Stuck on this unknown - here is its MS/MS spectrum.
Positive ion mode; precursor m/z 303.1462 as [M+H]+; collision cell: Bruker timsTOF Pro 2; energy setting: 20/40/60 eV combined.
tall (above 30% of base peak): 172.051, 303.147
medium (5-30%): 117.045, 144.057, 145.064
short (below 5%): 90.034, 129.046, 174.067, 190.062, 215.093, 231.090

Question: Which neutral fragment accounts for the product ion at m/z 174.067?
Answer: C6H11NO2
Question: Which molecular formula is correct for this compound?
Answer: C15H18N4O3
Question: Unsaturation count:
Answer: 9
Question: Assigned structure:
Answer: c1cc2c(N)ncnc2cc1C(=O)N1CC(CO)OCC1C
